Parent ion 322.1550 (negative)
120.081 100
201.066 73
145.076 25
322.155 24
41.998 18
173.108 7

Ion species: [M-H]-
What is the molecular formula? C19H21N3O2
For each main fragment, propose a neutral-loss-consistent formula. 201.066 C11H9N2O2-, 173.108 C11H13N2-, 145.076 C9H9N2-, 120.081 C8H10N-, 41.998 CNO-
double_bond_equivalents: 11
What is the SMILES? Cc1cc(C)cc(NC(=O)NC2CCN(c3ccccc3)C2=O)c1
State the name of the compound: 1-(3,5-DIMETHYLPHENYL)-3-(2-OXO-1-PHENYLPYRROLIDIN-3-YL)UREA
Instrument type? Orbitrap ID-X
Energy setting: 30% (normalized)
